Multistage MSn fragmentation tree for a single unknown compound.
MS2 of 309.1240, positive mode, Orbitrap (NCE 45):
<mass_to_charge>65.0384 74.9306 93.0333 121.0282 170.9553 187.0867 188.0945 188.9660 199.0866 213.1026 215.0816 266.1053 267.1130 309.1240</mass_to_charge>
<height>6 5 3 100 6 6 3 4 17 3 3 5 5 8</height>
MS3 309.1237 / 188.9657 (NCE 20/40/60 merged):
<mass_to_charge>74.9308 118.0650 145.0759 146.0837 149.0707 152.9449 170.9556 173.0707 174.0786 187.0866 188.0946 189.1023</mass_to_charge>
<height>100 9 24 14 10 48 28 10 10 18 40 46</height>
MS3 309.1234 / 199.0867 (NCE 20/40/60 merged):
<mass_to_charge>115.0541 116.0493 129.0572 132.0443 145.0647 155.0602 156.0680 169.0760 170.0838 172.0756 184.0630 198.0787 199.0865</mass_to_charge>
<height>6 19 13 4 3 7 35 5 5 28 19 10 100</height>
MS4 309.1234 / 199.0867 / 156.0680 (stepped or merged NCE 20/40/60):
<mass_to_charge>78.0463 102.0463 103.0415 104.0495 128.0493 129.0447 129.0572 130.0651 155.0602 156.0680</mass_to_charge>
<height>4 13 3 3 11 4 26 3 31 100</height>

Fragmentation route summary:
C18H17N2O3+, minus C6H6O2 gives C12H11N2O+, minus C2H3O gives C10H8N2+
1. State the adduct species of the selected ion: [M+H]+
2. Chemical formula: C18H16N2O3
3. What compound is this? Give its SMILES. COc1ccc(-n2ncc3c2CC(c2ccco2)CC3=O)cc1
4. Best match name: 6-(2-furyl)-1-(4-methoxyphenyl)-1,5,6,7-tetrahydro-4H-indazol-4-one
